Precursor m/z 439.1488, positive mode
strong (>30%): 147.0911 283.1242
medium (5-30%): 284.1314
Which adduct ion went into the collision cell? [M+H]+. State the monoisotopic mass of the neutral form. 438.1413. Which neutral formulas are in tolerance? C24H23FN2O3S (+0.4 ppm), C35H18 (+1.5 ppm), C21H27ClF4OS (+1.8 ppm); 131 CHNOPSFCl formulas within 5 ppm. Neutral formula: C24H23FN2O3S. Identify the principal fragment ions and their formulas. 283.1242 C17H16FN2O+; 147.0911 C9H11N2+. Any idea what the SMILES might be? Cc1ccc(S(=O)(=O)N2CCCc3cc(NC(=O)Cc4ccc(F)cc4)ccc32)cc1. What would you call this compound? 2-(4-fluorophenyl)-N-[1-(4-methylbenzenesulfonyl)-1,2,3,4-tetrahydroquinolin-6-yl]acetamide. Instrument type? Orbitrap ID-X. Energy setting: NCE 30%.
